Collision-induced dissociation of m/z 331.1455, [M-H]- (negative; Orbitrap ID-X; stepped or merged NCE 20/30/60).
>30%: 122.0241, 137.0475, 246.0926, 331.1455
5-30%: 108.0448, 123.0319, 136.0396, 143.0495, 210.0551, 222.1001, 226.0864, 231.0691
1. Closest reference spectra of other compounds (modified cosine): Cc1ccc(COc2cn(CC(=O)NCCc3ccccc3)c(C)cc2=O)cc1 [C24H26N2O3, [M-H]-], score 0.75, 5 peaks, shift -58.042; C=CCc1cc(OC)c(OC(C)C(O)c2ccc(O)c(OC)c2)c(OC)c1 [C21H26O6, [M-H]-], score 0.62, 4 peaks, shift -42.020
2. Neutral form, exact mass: 332.1536
3. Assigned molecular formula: C18H21FN2O3
4. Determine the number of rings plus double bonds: 9
5. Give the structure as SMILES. Cc1cc(=O)c(OCc2ccccc2F)cn1CC(=O)NC(C)C
